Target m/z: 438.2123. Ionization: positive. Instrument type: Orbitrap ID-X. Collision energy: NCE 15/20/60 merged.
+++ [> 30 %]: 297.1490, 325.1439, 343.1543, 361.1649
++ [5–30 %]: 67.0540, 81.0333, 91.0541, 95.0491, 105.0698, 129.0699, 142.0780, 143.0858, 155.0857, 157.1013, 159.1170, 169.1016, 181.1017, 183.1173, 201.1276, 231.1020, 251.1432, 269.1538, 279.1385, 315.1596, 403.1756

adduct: [M+NH4]+
neutral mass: 420.1784
precursor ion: C22H32NO8+
fragments: 403.1756 C22H27O7+, 361.1649 C20H25O6+, 343.1543 C20H23O5+, 325.1439 C20H21O4+, 297.1490 C19H21O3+, 279.1385 C19H19O2+, 142.0780 C11H10+, 81.0333 C5H5O+
formula: C22H28O8
rdbe: 9
np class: Terpenoids > Diterpenoids
smiles: c1cocc1C1CC2(C(=O)O1)C(C)CC(O)C1(COC(C)=O)C2CC(O)CC12CO2
name: Teumarin
